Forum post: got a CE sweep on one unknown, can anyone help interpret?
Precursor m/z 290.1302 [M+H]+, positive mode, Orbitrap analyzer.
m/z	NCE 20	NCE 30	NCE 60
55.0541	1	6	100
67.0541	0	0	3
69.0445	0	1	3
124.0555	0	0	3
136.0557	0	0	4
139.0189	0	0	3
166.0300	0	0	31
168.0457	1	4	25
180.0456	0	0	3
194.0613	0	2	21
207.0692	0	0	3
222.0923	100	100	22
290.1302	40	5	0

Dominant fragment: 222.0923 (C12H13FNO2+) at low energy, 55.0541 (C4H7+) at high energy.
formula: C15H16FN3O2
name: 3-(4-(1H-PYRAZOL-1-YL)PIPERIDIN-1-YL)-5-FLUOROBENZOIC ACID
smiles: O=C(O)c1cc(F)cc(N2CCC(n3cccn3)CC2)c1
